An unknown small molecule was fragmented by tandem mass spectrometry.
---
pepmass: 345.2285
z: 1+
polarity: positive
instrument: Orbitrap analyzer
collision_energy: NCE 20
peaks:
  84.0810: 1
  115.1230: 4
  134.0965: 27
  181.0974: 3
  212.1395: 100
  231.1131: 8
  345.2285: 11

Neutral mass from [M+H]+: 345.2285 - 1.0073 = 344.2212 Da.
Even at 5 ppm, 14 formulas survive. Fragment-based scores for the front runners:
C19H28N4O2 0.0 ppm, 100%
C9H26F2N10O2 +1.2 ppm, 79%
C16H29FN4O3 -3.3 ppm, 94%
The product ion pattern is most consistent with C19H28N4O2 (mass error 0.0 ppm, RDBE 8).
Key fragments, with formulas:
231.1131 C13H15N2O2+, loss of C6H14N2
212.1395 C10H18N3O2+, loss of C9H11N
134.0965 C9H12N+, loss of C10H17N3O2
115.1230 C6H15N2+, loss of C13H14N2O2
The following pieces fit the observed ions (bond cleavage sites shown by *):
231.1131 *C(=O)CCNC(=O)N1CCc2ccccc2C1
212.1395 *C(=O)NCCC(=O)N1CCCC(NC)C1
134.0965 *N1CCc2ccccc2C1
115.1230 *N1CCCC(NC)C1
Formula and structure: C19H28N4O2; CNC1CCCN(C(=O)CCNC(=O)N2CCc3ccccc3C2)C1
